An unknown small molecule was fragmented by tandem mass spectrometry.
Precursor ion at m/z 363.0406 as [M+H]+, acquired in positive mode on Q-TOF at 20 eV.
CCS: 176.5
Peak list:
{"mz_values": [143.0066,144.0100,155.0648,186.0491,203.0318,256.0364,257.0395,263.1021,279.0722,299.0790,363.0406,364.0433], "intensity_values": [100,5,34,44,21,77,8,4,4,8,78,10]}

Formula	C14H16ClFN2O2S2
Smiles	Cc1cnc(CCN(C)S(=O)(=O)Cc2cc(Cl)ccc2F)s1
